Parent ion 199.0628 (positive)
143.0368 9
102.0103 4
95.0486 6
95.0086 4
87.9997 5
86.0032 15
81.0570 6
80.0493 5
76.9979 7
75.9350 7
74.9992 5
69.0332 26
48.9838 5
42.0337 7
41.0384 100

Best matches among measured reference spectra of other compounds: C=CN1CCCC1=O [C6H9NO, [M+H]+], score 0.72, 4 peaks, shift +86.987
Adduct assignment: [M+H-H2O]+
Candidate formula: C9H13ClN2O2
What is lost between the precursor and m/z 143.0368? C3H4O
Unsaturation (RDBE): 4
Present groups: carboxylic acid; pyrazole; aryl chloride
Enter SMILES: c1(C)nn(CC(C)C(=O)O)c(C)c1Cl
Any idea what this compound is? 3-(4-chloro-3,5-dimethyl-1H-pyrazol-1-yl)-2-methylpropanoic acid
Instrument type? Orbitrap ID-X
Which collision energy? NCE 60
